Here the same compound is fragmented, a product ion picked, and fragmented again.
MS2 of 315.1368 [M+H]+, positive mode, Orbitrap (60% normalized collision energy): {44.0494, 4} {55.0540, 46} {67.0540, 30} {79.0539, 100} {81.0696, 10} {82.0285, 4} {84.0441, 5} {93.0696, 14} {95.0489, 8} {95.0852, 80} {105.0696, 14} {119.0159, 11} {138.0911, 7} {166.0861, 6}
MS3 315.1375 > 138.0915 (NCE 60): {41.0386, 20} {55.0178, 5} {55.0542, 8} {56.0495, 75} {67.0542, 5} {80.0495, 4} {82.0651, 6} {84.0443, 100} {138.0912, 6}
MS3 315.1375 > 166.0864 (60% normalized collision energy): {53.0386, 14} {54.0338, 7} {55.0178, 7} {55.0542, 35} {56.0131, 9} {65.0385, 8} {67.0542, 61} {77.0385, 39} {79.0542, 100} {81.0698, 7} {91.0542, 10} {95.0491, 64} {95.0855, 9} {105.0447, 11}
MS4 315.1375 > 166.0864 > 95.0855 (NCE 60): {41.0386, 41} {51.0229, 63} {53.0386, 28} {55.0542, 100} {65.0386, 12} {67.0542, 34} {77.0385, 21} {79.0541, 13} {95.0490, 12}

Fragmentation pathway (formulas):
C14H23N2O4S+ -(C6H11NO3S)-> C8H12NO+
C14H23N2O4S+ -(C5H11NO2S)-> C9H12NO2+ -(C2HNO2)-> C7H11+
{"formula": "C14H22N2O4S", "smiles": "CN(C(=O)N1CC2C3CCC(O3)C2C1)C1CCS(=O)(=O)C1"}
